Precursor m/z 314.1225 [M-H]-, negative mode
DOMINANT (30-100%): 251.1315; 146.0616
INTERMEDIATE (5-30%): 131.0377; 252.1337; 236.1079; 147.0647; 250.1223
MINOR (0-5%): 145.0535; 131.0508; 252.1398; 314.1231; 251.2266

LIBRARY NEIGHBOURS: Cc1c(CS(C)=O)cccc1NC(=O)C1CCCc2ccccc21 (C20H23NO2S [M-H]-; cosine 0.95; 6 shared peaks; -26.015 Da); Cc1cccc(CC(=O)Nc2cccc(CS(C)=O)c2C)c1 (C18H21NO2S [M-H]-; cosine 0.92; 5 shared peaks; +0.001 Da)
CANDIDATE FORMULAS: C18H21NO2S (+1.5 ppm), C8H22FN7OS2 (-4.3 ppm), C18H18FNO3 (+8.6 ppm), C16H20F3NS (+9.3 ppm); 41 CHNOPSFCl formulas within 10 ppm
FORMULA: C18H21NO2S
SMILES: Cc1ccc(CC(=O)Nc2cccc(CS(C)=O)c2C)cc1
INSTRUMENT: Bruker timsTOF Pro 2
COLLISION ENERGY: stepped 20/40/60 eV
CCS: 183.6
